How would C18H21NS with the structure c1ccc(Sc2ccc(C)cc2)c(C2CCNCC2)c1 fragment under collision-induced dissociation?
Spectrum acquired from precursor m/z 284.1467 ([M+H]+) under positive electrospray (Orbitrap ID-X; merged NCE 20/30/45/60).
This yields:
MEDIUM [5-30%]: 91.0541 [C7H7+]; 115.0542 [C9H7+]; 123.0262 [C7H7S+]; 129.0698 [C10H9+]; 147.0263 [C9H7S+]
STRONG [30-100%]: 116.0620 [C9H8+]; 267.1206 [C18H19S+]; 284.1472 [C18H22NS+]
